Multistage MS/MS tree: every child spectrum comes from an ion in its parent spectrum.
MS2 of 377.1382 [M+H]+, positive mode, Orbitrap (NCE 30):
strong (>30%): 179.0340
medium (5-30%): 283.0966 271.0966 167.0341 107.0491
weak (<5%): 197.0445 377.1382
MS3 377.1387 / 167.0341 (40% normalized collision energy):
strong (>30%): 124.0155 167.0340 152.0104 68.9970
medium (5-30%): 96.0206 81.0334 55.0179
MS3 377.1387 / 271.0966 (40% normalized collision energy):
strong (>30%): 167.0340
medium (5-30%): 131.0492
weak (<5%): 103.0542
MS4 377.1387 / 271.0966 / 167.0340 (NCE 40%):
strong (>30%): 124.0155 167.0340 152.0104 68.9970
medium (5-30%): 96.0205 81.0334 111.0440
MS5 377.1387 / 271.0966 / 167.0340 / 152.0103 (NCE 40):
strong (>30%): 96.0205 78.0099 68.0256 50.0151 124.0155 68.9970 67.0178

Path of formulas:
C23H21O5+, minus C15H14O gives C8H7O4+
C23H21O5+, minus C7H6O gives C16H15O4+, minus C8H8 gives C8H7O4+, minus CH3 gives C7H4O4+
Formula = C23H20O5
Smiles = c1(O)c(Cc2ccccc2O)c(O)cc(OC)c1C(=O)C=Cc1ccccc1
